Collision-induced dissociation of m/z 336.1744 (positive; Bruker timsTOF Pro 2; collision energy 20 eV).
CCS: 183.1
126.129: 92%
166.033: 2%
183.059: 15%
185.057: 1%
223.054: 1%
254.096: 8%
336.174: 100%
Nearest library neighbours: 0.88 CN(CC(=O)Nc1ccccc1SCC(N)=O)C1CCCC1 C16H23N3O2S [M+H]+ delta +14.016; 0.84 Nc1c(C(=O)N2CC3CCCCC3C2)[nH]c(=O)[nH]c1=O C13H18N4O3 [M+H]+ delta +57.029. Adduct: [M+H]+. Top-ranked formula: C17H25N3O2S. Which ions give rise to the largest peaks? 254.096 C11H16N3O2S+, 183.059 C8H11N2OS+, 126.129 C8H16N+. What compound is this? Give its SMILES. CN(CC(=O)Nc1ccccc1SCC(N)=O)C1CCCCC1. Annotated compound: 2-[(2-{2-[cyclohexyl(methyl)amino]acetamido}phenyl)sulfanyl]acetamide.
